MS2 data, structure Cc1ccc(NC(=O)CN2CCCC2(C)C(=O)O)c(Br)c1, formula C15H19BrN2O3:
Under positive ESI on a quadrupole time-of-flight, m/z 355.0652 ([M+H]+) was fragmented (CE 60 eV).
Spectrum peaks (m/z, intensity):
81.058/5[C5H7N+]  82.065/7[C5H8N+]  84.081/77[C5H10N+]  95.049/4[C6H7O+]  96.081/72[C6H10N+]  114.092/100[C6H12NO+]  118.065/10[C8H8N+]  119.072/10  124.076/6[C7H10NO+]  142.087/12[C7H12NO2+]  147.069/4[C9H9NO+]  197.992/9[C8H9BrN+]
CCS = 172.9
